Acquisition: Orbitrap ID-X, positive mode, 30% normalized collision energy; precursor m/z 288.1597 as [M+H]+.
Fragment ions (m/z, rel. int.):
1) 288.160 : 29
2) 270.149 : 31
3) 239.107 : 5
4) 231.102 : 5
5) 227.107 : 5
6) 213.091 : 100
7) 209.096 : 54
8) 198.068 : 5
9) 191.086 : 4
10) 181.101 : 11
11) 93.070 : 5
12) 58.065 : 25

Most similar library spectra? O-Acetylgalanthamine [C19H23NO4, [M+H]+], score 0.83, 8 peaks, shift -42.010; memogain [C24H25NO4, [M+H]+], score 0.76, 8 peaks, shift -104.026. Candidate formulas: C9H23ClFN5O2 (0.0 ppm), C8H23FN5O3P (+0.6 ppm), C17H21NO3 (+1.0 ppm), C12H24F3NOS (-2.3 ppm), C12H22ClN5O (+4.0 ppm); 10 CHNOPSFCl formulas within 5 ppm. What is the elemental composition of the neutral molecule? C17H21NO3. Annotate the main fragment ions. 270.149 C17H20NO2+; 231.102 C14H15O3+; 213.091 C14H13O2+; 209.096 C15H13O+; 198.068 C13H10O2+; 181.101 C14H13+; 93.070 C7H9+; 58.065 C3H8N+. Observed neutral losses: H2O (water) to 270.149. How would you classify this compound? Alkaloids and derivatives > Amaryllidaceae alkaloids > Galanthamine-type amaryllidaceae alkaloids. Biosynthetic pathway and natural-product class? Alkaloids; Tyrosine alkaloids; Amarylidaceae alkaloids. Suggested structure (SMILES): COc1ccc2c3c1OC1CC(O)C=CC31CCN(C)C2. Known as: Epigalantamine.
